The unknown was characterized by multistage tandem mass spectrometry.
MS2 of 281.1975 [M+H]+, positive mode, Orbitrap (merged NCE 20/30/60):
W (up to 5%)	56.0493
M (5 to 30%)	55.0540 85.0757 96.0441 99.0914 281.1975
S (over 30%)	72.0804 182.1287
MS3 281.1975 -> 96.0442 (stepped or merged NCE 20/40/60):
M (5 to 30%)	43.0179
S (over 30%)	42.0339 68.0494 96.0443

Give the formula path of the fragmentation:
C14H25N4O2+ -(C9H19N3O)-> C5H6NO+
Deduce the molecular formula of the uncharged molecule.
C14H24N4O2
Molecular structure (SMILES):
Cc1cc(CN2CCN(C(=O)C(N)C(C)C)CC2)on1
